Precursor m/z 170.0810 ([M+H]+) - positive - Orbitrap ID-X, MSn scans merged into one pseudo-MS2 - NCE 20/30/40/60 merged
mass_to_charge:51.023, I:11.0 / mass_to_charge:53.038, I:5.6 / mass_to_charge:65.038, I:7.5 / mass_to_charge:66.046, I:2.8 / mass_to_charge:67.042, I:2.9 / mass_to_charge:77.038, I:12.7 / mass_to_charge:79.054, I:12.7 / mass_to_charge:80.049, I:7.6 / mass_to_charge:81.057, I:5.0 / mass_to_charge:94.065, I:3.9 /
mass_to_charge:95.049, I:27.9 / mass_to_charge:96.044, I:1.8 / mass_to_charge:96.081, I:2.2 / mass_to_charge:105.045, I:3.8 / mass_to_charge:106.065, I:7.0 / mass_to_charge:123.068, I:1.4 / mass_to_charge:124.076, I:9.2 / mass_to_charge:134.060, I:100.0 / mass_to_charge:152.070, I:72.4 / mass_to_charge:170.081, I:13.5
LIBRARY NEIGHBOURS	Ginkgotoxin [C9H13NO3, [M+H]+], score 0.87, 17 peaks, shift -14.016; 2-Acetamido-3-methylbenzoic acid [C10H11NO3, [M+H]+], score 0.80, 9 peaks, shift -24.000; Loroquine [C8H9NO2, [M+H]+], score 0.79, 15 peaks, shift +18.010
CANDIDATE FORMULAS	C6H13F2NS (+0.3 ppm), C8H11NO3 (-1.0 ppm)
FORMULA	C8H11NO3
FRAGMENTS	152.070 C8H10NO2+, 134.060 C8H8NO+, 124.076 C7H10NO+, 106.065 C7H8N+, 80.049 C5H6N+
NEUTRAL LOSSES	H2O (water) to 152.070, H4O2 (two waters) to 134.060
CLASS	Organoheterocyclic compounds > Pyridines and derivatives > Pyridoxines
NP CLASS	Alkaloids; Nicotinic acid alkaloids; Pyridine alkaloids
NAME	pyridoxine
SMILES	OCc1c(CO)cnc(C)c1O
REPORTED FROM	Homo sapiens, Escherichia coli
